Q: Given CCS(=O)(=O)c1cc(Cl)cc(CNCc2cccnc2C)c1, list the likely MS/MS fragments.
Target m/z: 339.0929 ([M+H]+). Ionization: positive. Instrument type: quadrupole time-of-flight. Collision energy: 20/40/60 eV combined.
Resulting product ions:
106.0655: 100% "C7H8N+" | 339.0934: 69% "C16H20ClN2O2S+" | 108.0811: 19% "C7H10N+" | 77.0394: 6% "C6H5+" | 93.0576: 5% "C6H7N+" | 78.0354: 5% "C5H4N+" | 79.0549: 4%
CCS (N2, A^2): 168.3
